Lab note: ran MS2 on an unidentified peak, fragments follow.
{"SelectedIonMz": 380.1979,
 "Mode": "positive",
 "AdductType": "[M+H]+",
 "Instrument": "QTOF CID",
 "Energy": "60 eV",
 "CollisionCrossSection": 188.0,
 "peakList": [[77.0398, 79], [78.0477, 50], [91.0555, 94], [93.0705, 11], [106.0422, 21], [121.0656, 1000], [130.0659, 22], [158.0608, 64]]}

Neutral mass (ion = [M+H]+): 380.1979 - 1.0073 = 379.1906 Da.
56 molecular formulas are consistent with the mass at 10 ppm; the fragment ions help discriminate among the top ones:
C19H26FN3O4 -0.3 ppm, 100%
C15H25N9OS +0.9 ppm, 100%
C20H30NO4P -1.6 ppm, 100%
C22H25N3O3 +2.7 ppm, 100%
Coverage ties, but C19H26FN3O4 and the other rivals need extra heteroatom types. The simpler C22H25N3O3 is right (+2.7 ppm; RDBE 12).
Fragment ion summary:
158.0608 C10H8NO+, loss of C12H18N2O2
121.0656 C8H9O+, loss of C14H17N3O2; methoxybenzyl
91.0555 C7H7+, loss of C15H19N3O3; benzyl/tropylium
78.0477 C6H6+, loss of C16H20N3O3
77.0398 C6H5+, loss of C16H21N3O3; phenyl
Q: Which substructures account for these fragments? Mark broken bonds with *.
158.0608 *c1ccc2c(c1)CCC(*)C(=O)N2
121.0656 *Cc1ccc(OC)cc1
91.0555 *Cc1ccc(*)cc1
78.0477 *c1ccc(*)cc1
Structure: COc1ccc(CN(C(=O)c2ccc3c(c2)CCC(N)C(=O)N3)C2CC2)cc1 (C22H25N3O3).
